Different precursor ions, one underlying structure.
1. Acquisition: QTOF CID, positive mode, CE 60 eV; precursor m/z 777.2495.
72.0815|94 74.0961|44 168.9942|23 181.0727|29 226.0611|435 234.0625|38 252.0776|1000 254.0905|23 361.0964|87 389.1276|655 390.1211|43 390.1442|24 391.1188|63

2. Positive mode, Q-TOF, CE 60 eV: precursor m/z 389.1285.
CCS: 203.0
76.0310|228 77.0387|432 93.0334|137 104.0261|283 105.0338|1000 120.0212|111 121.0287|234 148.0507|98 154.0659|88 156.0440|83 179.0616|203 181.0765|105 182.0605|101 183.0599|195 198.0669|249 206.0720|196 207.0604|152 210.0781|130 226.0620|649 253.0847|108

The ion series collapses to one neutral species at 388.1211 from 777.2495 as [2M+H]+; 388.1212 from 389.1285 as [M+H]+.
1. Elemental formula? C18H20N4O4S
2. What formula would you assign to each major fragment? from the [2M+H]+ precursor, 389.1276 C18H21N4O4S+; 361.0964 C16H17N4O4S+; 252.0776 C14H10N3O2+; 74.0961 C4H12N+; 72.0815 C4H10N+
3. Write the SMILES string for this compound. O=S(=O)(c1cccc(C(=O)Nc2ccc3[nH]c(=O)[nH]c3c2)c1)N(CC)CC
